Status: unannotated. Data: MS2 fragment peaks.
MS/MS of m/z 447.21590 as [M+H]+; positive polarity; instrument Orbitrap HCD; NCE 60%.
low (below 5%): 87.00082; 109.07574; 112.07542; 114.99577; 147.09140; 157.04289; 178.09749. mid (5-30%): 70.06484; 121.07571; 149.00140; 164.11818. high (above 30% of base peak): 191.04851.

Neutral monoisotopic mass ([M+H]+): 447.21590 - 1.0073 = 446.2086 Da
Within 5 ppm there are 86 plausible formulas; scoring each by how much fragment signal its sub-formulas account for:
C22H31N4O4P +0.7 ppm, 82%
C21H33ClF2N4S +0.8 ppm, 84%
C21H30N6O3S -3.1 ppm, 100%
Annotation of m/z 112.07542 as C6H10NO+ requires C21H30N6O3S; C21H33ClF2N4S cannot supply it.
Scoring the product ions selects C21H30N6O3S (mass error -3.1 ppm, RDBE 10).
The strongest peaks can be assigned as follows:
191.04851 C6H11N2O3S+, loss of C15H20N4
178.09749 C9H12N3O+, loss of C12H19N3O2S
164.11818 C9H14N3+, loss of C12H17N3O3S
157.04289 C6H9N2OS+, loss of C15H22N4O2
121.07571 C7H9N2+, loss of C14H22N4O3S
112.07542 C6H10NO+, loss of C15H21N5O2S
70.06484 C4H8N+, loss of C17H23N5O3S
Fragment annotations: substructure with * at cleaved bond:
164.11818 *N1CCN(c2ccccn2)CC1
112.07542 *C(=O)C1CCCN(*)C1
Answer: 1-(1-{[1-(PROPAN-2-YL)-1H-IMIDAZOL-4-YL]SULFONYL}PIPERIDINE-3-CARBONYL)-4-(PYRIDIN-2-YL)PIPERAZINE; C21H30N6O3S; CC(C)n1cnc(S(=O)(=O)N2CCCC(C(=O)N3CCN(c4ccccn4)CC3)C2)c1
